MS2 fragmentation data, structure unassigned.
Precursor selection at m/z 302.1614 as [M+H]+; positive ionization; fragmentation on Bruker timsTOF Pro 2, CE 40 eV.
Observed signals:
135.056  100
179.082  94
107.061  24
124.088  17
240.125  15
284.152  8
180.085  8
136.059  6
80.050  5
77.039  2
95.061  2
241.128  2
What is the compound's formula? C15H19N5O2
Proposed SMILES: Cc1cnc(CNC(=O)c2n[nH]c3c2CC(C)OC3C)nc1
